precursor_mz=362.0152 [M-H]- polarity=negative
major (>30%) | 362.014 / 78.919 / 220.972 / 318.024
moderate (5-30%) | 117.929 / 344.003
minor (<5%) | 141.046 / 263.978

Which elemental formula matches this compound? C15H14BrN3O3
Which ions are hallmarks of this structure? 78.919 = bromide
Give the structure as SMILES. c1(Br)c(-c2ccccc2)n[nH]c1C(=O)N1CCC(C(=O)O)C1
Name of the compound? 1-(4-bromo-3-phenyl-1H-pyrazole-5-carbonyl)pyrrolidine-3-carboxylic acid
Which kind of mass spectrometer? Bruker timsTOF Pro 2
Collision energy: 20/40/60 eV combined
Collision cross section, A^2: 177.1
